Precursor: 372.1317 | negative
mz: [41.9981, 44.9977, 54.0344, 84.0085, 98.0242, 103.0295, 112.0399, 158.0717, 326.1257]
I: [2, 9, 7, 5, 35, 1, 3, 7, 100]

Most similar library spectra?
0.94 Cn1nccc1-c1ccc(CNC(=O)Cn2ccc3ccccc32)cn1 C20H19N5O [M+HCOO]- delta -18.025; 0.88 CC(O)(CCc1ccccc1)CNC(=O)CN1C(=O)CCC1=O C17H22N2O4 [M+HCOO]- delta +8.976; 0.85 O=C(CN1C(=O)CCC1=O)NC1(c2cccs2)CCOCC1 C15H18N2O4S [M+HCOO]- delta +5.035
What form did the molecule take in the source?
[M+HCOO]-
Write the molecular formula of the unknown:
C16H17N5O3
Formula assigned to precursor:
C17H18N5O5-
Formula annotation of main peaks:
326.1257 C16H16N5O3-, 158.0717 C9H8N3-, 98.0242 C4H4NO2-
In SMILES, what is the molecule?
Cn1nc(-c2cccnc2)cc1CNC(=O)CN1C(=O)CCC1=O
Which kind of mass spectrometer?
Orbitrap ID-X
Collision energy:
NCE 15/20/60 merged
